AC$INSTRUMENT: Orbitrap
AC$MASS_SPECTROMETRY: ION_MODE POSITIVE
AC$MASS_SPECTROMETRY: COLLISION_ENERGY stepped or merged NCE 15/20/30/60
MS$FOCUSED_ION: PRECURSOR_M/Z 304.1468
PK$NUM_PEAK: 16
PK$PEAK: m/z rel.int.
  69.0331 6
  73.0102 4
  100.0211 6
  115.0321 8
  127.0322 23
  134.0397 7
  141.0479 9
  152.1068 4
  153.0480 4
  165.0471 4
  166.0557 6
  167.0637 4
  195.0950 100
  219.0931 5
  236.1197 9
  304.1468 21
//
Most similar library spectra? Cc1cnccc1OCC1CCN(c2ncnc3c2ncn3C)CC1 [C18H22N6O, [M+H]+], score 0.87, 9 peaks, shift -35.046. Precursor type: [M+H]+. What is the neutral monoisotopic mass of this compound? 303.1405. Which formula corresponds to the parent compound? C16H21N3OS. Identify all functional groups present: pyridine; piperidine; thiazole. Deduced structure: n1cc(C)sc1N1CCC(COc2ncccc2C)CC1.
